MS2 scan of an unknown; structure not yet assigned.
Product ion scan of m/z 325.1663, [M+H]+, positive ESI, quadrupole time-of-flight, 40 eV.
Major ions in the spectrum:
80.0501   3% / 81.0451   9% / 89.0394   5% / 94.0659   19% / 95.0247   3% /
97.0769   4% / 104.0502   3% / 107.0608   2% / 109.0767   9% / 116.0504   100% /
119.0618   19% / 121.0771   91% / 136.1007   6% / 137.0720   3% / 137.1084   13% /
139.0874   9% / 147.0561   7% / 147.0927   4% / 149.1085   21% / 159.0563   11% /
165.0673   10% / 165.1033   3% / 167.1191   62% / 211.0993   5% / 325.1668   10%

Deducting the [M+H]+ adduct from the precursor gives 325.1663 - 1.0073 = 324.1590 Da.
With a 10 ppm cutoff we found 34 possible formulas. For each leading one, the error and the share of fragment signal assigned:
C18H20N4O2 +1.2 ppm, 95%
C15H21FN4O3 -2.3 ppm, 94%
C16H25N2O3P -3.9 ppm, 94%
C15H24N4O2S -9.2 ppm, 94%
Fragment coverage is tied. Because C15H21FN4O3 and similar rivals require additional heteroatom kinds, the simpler C18H20N4O2 is chosen (+1.2 ppm; RDBE 11).
Fragment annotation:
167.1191 C9H15N2O+, loss of C9H6N2O
165.0673 C8H9N2O2+, loss of C10H12N2
159.0563 C9H7N2O+, loss of C9H14N2O
149.1085 C9H13N2+, loss of C9H8N2O2
137.1084 C8H13N2+, loss of C10H8N2O2
121.0771 C7H9N2+, loss of C11H12N2O2
119.0618 C7H7N2+, loss of C11H14N2O2
116.0504 C8H6N+, loss of C10H15N3O2
94.0659 C6H8N+, loss of C12H13N3O2
Substructure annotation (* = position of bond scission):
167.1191 *C1CCOC1c1ccnn1CC
165.0673 *C(=O)C1CCOC1c1ccnn1*
159.0563 *C(=O)NCc1cccc(C#N)c1
116.0504 *Cc1cccc(C#N)c1
The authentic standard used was (2R,3R)-N-[(3-cyanophenyl)methyl]-2-(1-ethyl-1H-pyrazol-5-yl)oxolane-3-carboxamide, C18H20N4O2, SMILES N#Cc1cccc(CNC(=O)C2CCOC2c2ccnn2CC)c1.
